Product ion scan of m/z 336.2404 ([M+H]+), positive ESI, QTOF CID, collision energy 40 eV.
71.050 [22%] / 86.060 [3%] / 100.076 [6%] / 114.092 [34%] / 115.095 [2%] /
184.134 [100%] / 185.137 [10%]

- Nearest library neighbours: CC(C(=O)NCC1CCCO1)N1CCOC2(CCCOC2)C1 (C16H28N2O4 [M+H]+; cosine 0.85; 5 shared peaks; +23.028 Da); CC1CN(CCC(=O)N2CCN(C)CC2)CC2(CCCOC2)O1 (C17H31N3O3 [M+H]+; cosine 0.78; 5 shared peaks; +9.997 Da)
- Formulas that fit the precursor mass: C17H29N5O2 (+3.0 ppm), C16H33NO6 (+7.0 ppm), C22H29N3 (-9.0 ppm); 10 CHNOPSFCl formulas within 10 ppm
- Deduce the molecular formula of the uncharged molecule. C17H29N5O2
- Major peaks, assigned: 184.134 C10H18NO2+; 114.092 C6H12NO+; 100.076 C5H10NO+; 71.050 C4H7O+
- Detected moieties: tertiary amine; morpholine
- Canonical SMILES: CC(c1nnnn1C1CCCCC1)N1CCOC(C2CCCO2)C1
